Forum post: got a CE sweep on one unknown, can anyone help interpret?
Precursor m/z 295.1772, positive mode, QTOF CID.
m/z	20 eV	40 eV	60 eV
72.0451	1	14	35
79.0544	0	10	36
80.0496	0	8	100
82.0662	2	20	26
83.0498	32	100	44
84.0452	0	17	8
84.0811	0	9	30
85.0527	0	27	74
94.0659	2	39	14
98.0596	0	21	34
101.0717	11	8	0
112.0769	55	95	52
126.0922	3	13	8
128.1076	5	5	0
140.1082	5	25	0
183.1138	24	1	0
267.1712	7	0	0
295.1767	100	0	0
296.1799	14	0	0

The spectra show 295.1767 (C14H23N4O3+) as the strongest signal at low energy, with 80.0496 (C5H6N+) taking its place at high energy.
Adduct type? [M+H]+. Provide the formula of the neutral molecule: C14H22N4O3. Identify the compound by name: 1-(3-cyclopropylmorpholin-4-yl)-2-[4-(3-hydroxypropyl)-1H-1,2,3-triazol-1-yl]ethan-1-one. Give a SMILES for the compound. O=C(Cn1cc(CCCO)nn1)N1CCOCC1C1CC1.
